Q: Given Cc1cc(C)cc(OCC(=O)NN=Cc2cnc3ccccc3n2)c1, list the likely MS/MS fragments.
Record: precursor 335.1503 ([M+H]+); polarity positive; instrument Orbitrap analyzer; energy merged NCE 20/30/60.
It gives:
Product m/z	INTENSITY	assignment
105.0694	0.34	C8H9+
135.0804	0.45	C9H11O+
143.0600	0.23	C9H7N2+
156.0553	0.24	C9H6N3+
170.0714	0.29
173.0823	1.00	C9H9N4+
185.0823	0.45	C10H9N4+
335.1506	0.20	C19H19N4O2+
